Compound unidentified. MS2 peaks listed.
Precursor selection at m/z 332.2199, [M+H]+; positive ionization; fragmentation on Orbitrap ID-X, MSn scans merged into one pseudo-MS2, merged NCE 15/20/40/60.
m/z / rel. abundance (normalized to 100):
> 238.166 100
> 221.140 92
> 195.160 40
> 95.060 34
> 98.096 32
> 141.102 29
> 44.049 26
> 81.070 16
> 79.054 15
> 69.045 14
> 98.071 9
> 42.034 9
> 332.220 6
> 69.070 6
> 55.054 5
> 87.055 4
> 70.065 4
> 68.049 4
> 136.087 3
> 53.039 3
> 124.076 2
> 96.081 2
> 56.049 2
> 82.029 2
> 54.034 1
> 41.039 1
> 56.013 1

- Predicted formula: C16H25N7O
- Connectivity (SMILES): C1CC(Cn2nc(C)nc2C)CN(C(=O)NC(C)c2cn[nH]c2)C1
